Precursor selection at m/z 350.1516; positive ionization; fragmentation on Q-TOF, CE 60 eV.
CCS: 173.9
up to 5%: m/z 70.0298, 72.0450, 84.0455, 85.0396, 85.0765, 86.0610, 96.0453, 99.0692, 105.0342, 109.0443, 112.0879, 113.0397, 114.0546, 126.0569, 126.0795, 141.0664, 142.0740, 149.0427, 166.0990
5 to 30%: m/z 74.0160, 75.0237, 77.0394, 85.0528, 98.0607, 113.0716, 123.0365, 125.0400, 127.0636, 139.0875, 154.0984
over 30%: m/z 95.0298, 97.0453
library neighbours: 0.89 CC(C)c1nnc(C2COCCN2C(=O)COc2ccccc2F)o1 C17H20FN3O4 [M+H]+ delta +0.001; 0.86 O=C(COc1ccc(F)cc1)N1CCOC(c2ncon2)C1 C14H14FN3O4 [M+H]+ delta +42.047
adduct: [M+H]+
neutral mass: 349.1438
formula: C17H20FN3O4
rdbe: 9
groups: amide; benzene ring; morpholine; aryl fluoride
smiles: O(CC(=O)N1CCOC(c2nnc(C(C)C)o2)C1)c1ccc(F)cc1
